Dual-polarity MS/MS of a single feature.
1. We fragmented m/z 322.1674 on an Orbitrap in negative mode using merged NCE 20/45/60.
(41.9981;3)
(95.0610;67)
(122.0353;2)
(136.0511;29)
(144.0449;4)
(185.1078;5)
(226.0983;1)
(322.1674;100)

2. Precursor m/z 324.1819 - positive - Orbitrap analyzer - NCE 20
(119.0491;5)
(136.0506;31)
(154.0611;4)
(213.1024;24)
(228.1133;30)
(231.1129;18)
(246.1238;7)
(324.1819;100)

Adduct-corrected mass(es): 323.1747 from 322.1674 as [M-H]-; 323.1746 from 324.1819 as [M+H]+.
Molecular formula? C18H21N5O
Formula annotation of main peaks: from the [M-H]- precursor, 185.1078 C12H13N2-, 136.0511 C6H6N3O-, 95.0610 C5H7N2-, 41.9981 CNO-
Report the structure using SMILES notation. Cc1cc(C)n(Cc2cccc(C(=O)Nc3c(C)n[nH]c3C)c2)n1
